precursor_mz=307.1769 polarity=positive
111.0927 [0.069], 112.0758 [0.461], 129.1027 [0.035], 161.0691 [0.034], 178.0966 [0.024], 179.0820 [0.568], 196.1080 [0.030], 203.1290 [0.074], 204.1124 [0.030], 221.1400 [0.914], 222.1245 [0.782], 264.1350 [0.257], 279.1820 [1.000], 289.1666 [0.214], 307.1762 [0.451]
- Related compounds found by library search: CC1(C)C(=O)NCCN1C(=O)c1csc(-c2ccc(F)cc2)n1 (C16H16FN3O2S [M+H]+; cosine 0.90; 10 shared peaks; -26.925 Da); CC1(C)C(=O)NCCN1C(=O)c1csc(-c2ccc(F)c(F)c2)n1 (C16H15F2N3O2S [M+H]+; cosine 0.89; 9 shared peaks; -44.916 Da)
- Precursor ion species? [M+H]+
- Formula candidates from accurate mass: C15H22N4O3 (+1.4 ppm), C9H23N8O2P (+4.8 ppm), C14H26O7 (+5.8 ppm); 15 CHNOPSFCl formulas within 10 ppm
- Give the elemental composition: C15H22N4O3
- Sum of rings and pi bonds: 7
- What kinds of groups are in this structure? amide, lactam, piperazine, pyrazole
- Canonical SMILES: C1CNC(=O)C(C)(C)N1C(=O)c1n[nH]c2c1CC(C)OC2C
- Which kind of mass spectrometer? Bruker timsTOF Pro 2
- CE: 20 eV
- Collision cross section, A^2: 174.6
